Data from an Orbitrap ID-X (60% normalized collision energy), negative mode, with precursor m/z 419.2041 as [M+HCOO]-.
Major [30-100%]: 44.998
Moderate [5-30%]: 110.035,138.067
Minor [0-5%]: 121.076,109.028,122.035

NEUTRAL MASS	374.2066
FORMULA	C18H26N6O3
GROUPS	lactam, methoxy, pyrazole, pyrimidine
SMILES	CCOc1cc(NCC2CC(=O)N(CCOC)C2c2cnn(C)c2)ncn1
